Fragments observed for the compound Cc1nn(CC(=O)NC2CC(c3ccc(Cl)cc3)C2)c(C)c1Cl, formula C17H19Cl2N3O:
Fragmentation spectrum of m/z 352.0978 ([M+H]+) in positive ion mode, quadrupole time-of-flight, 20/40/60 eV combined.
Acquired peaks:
Peak	MZ	Relative	ion
1	352.098	1.00	C17H20Cl2N3O+
2	130.078	0.67	C10H10+
3	165.047	0.62	C10H10Cl+
4	129.070	0.57	C10H9+
5	143.038	0.40	C6H8ClN2+
6	125.016	0.32	C7H6Cl+
7	128.062	0.19	C10H8+
8	115.055	0.18	C9H7+
9	127.055	0.08	C10H7+
10	188.059	0.05	C7H11ClN3O+
11	116.027	0.03
12	102.011	0.02
13	137.016	0.02	C8H6Cl+
14	150.024	0.02	C9H7Cl+
CCS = 194.2
